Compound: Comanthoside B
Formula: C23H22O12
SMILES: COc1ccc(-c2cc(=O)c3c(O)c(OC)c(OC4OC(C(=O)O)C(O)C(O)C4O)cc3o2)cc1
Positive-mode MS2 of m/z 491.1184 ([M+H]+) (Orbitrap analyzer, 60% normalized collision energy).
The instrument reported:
<peaks>
  <p peak_mz="300.063" rel_int="100"/>
  <p peak_mz="315.087" rel_int="11"/>
  <p peak_mz="168.005" rel_int="10"/>
  <p peak_mz="186.016" rel_int="2"/>
</peaks>
